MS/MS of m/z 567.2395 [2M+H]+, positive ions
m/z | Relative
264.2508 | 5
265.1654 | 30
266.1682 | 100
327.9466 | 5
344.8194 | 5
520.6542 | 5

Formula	C12H17N3O5
Instrument	Bruker timsTOF Pro 2
Collision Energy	20 eV
Ccs	230.2
